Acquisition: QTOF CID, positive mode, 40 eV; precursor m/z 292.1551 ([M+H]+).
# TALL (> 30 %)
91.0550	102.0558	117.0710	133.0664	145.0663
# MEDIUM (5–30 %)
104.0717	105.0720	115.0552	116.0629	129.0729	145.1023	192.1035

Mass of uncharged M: 291.1471
Identify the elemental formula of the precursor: C16H22NO4+
Formula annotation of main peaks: 145.0663 C10H9O+, 133.0664 C9H9O+, 117.0710 C9H9+, 102.0558 C4H8NO2+, 91.0550 C7H7+
How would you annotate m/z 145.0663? C10H9O+
Proposed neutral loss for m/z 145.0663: C6H13NO3
Identify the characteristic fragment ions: 91.0550 = benzyl/tropylium
Formula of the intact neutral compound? C16H21NO4
Unsaturation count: 7
Which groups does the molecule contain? carboxylic acid; amide; benzene ring
Inferred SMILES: c1ccc(C2OCCCC2C(=O)N(CC)CC(=O)O)cc1
What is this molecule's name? 2-[N-ethyl-1-(2-phenyloxan-3-yl)formamido]acetic acid
